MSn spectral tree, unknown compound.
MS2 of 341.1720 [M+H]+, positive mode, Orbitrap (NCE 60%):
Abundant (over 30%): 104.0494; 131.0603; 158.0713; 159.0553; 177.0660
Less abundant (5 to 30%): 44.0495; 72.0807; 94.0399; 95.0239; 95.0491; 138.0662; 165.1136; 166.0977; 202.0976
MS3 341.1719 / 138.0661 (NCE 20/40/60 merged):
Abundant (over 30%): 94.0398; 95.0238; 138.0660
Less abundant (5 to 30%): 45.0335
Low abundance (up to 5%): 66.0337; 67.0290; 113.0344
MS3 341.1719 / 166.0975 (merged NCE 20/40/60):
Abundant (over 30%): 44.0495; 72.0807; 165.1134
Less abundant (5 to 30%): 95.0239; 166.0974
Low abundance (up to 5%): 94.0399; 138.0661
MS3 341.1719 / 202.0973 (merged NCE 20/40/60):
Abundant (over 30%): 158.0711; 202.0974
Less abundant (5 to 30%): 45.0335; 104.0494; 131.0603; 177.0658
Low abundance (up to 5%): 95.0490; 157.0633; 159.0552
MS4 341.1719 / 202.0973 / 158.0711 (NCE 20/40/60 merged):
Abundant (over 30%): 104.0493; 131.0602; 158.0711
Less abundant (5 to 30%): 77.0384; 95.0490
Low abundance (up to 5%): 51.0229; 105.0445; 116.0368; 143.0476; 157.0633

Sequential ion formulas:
C17H21N6O2+, minus C11H13N3O gives C6H8N3O+
C17H21N6O2+, minus C9H9N3O gives C8H12N3O+
C17H21N6O2+, minus C6H9N3O gives C11H12N3O+, minus C2H4O gives C9H8N3+
{"formula": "C17H20N6O2", "smiles": "CCN(CCNC(=O)c1ccn[nH]1)C(=O)c1cc(C)cc2cn[nH]c12"}
